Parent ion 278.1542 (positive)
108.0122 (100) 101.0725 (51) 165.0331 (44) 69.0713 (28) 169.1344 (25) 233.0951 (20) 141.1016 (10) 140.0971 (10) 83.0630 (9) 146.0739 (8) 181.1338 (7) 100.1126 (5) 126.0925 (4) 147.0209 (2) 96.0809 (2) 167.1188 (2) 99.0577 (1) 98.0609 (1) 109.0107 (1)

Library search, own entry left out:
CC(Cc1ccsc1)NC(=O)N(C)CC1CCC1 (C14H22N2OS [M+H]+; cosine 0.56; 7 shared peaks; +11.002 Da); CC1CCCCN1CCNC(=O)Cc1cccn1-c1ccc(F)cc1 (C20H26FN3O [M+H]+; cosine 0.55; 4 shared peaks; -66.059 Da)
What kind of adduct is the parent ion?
[M+H]+
Candidate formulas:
C19H19NO (+0.9 ppm), C6H18F3N7O2 (-1.7 ppm), C16H20FNO2 (-3.2 ppm), C11H23N3O3S (+3.3 ppm); 13 CHNOPSFCl formulas within 10 ppm
What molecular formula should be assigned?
C11H23N3O3S
Peak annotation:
165.0331 C4H9N2O3S+; 108.0122 C2H6NO2S+; 101.0725 C4H9N2O+
Best-matching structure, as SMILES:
CCNS(=O)(=O)CCNC(=O)N(C)CC1CCC1
MS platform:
Bruker timsTOF Pro 2
Collision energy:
40 eV
